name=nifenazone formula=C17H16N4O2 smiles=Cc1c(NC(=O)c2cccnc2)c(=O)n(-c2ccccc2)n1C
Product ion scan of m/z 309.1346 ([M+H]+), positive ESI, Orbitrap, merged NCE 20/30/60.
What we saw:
strong (>30%): 106.0285 [C6H4NO+] 291.1248 [C17H15N4O+] 78.0336 [C5H4N+]
medium (5-30%): 309.1350 [C17H17N4O2+]
weak (<5%): 159.0553 157.0760 [C10H9N2+] 96.0442 [C5H6NO+] 92.0492 159.0917 [C10H11N2+] 131.0602 173.0711 [C10H9N2O+]
